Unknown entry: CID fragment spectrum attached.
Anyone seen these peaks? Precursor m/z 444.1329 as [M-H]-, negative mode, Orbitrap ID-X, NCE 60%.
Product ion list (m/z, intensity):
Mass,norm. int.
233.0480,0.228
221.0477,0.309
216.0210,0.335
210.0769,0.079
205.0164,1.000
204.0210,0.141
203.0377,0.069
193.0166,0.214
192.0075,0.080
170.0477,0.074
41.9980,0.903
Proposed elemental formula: C22H24ClN3O5. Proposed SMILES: COc1cc(C(=O)N2CCC3(CC2)NC(=O)c2ccc(Cl)cc2N3)cc(OC)c1OC. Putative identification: 7'-CHLORO-1-(3,4,5-TRIMETHOXYBENZOYL)-3',4'-DIHYDRO-1'H-SPIRO[PIPERIDINE-4,2'-QUINAZOLIN]-4'-ONE.
